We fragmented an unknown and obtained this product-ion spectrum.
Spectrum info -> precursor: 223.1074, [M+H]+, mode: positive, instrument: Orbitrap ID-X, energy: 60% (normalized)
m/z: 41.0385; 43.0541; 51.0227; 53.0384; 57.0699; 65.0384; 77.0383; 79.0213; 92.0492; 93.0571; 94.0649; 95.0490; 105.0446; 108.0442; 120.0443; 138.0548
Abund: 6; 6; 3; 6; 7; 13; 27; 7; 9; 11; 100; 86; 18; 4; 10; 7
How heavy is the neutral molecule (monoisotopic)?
222.1004
Assign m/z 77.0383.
C6H5+
What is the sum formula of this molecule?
C11H14N2O3
Compound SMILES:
C(C)(C)NC(=O)Nc1ccc(C(=O)O)cc1
